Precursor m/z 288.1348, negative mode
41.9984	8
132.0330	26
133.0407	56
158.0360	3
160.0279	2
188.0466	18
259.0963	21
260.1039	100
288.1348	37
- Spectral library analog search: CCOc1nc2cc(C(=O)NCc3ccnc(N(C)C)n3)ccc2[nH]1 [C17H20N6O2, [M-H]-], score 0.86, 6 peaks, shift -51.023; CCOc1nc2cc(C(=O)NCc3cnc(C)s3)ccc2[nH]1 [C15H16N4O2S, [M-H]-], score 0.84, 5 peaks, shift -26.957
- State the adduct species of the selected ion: [M-H]-
- Neutral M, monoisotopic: 289.1426
- So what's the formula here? C15H19N3O3
- Report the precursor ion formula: C15H18N3O3-
- Major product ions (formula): 260.1039 C13H14N3O3-, 259.0963 C13H13N3O3-, 188.0466 C9H6N3O2-, 133.0407 C7H5N2O-, 132.0330 C7H4N2O-
- Detected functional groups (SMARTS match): amide; benzene ring; imidazole
- SMILES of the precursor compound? CCOc1nc2ccc(C(=O)NCC3CCCO3)cc2[nH]1
- Instrument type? Orbitrap ID-X, MSn scans merged into one pseudo-MS2
- Collision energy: merged NCE 20/30/40/60
